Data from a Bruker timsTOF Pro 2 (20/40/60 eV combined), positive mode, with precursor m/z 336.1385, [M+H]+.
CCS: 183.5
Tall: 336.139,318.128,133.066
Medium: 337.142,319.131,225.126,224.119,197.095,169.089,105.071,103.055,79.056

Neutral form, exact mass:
335.1304
Precursor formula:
C16H22N3O3S+
Peak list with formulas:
318.128 C16H20N3O2S+; 224.119 C14H14N3+; 133.066 C9H9O+; 105.071 C8H9+; 79.056 C6H7+
Composition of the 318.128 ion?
C16H20N3O2S+
Can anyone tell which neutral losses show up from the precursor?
H2O (water) to 318.128
Candidate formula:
C16H21N3O3S
What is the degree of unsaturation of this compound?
8
Which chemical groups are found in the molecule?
amide, benzene ring, pyrazole
Enter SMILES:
CCc1ccc(C(=O)Nc2ccn(CCS(=O)(=O)CC)n2)cc1
